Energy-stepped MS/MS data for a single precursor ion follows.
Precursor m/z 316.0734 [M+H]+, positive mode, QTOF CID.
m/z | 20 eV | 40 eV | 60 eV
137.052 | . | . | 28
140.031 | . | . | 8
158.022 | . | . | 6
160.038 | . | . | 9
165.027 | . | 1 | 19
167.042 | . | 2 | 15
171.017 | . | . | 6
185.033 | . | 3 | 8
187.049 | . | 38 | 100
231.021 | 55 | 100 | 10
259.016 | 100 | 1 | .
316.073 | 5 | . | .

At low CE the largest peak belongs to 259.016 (C10H6F3N2OS+); by high CE, 187.049 (C8H6F3N2+) is largest.
Q: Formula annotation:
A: C13H12F3N3OS
Q: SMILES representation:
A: Cc1cc(C(F)(F)F)c(C#N)c(SCC(=O)NC2CC2)n1
